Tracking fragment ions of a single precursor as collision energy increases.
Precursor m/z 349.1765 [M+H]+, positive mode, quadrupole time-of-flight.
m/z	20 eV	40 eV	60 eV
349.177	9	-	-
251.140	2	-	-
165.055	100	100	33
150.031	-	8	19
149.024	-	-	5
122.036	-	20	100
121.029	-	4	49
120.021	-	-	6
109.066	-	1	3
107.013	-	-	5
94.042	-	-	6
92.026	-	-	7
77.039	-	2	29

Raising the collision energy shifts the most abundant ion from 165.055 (C9H9O3+) to 122.036 (C7H6O2+).
FRAGMENTS	165.055 C9H9O3+; 150.031 C8H6O3+; 122.036 C7H6O2+; 121.029 C7H5O2+; 77.039 C6H5+
FORMULA	C18H24N2O5
SMILES	COc1cccc(C(=O)N2CCN(C(=O)C3CCOC3)CC2)c1OC
